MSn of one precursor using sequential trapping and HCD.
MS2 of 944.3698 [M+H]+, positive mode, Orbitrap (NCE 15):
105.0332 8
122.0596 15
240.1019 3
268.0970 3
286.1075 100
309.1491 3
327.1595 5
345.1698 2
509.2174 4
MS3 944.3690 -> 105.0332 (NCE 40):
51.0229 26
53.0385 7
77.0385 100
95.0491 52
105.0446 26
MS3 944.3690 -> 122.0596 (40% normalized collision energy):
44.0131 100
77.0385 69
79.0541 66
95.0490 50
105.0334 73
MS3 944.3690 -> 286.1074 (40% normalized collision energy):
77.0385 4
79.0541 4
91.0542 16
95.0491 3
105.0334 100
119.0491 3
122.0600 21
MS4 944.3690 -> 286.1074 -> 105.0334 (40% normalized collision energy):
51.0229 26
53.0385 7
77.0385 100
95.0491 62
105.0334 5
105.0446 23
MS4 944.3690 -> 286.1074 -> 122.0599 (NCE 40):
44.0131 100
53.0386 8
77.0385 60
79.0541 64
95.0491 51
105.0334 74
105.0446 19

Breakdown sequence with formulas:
C50H58NO17+ -(C43H53NO16)-> C7H5O+
C50H58NO17+ -(C43H50O16)-> C7H8NO+
C50H58NO17+ -(C34H42O13)-> C16H16NO4+ -(C9H11NO3)-> C7H5O+
C50H58NO17+ -(C34H42O13)-> C16H16NO4+ -(C9H8O3)-> C7H8NO+
{"formula": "C50H57NO17", "class": "Prenol lipids", "smiles": "CC(=O)OC12COC1CC(OC1OCC(O)C(O)C1O)C1(C)C(=O)C(O)C3=C(C)C(OC(=O)C(O)C(NC(=O)c4ccccc4)c4ccccc4)CC(O)(C(OC(=O)c4ccccc4)C21)C3(C)C", "name": "10-Deacetyl-7-xylosyl Paclitaxel", "reported_from": "Taxus cuspidata, Taxus baccata, Taxus wallichiana"}
